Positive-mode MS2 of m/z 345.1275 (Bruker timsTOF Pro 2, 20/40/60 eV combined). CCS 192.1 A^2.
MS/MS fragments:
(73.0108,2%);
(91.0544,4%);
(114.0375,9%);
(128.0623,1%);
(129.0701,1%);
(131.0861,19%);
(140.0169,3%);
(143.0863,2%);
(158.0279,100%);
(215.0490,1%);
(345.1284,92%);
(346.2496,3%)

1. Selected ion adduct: [M+H]+
2. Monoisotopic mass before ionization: 344.1195
3. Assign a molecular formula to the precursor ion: C18H21N2O3S+
4. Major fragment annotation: 158.0279 C6H8NO2S+, 131.0861 C10H11+, 114.0375 C5H8NS+
5. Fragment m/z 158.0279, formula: C6H8NO2S+
6. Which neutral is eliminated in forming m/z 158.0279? C12H13NO
7. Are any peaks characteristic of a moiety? 91.0544 = benzyl/tropylium
8. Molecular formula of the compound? C18H20N2O3S
9. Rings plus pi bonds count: 10
10. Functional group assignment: ester; amide; benzene ring; thiazole
11. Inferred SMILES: Cc1nc(C)c(C(=O)OCC(=O)NC2CCCc3ccccc32)s1
